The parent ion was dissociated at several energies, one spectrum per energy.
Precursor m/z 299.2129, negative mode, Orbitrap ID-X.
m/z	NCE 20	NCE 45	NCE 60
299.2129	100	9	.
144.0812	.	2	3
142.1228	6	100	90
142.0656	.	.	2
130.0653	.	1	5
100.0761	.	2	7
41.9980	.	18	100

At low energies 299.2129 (C19H27N2O-) dominates the spectrum; 41.9980 (CNO-) does so at high energies.
Adduct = [M-H]-
Formula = C19H28N2O
Name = N-[2-(5-methyl-1H-indol-3-yl)ethyl]-2-propylpentanamide
Smiles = CCCC(CCC)C(=O)NCCc1c[nH]c2ccc(C)cc12
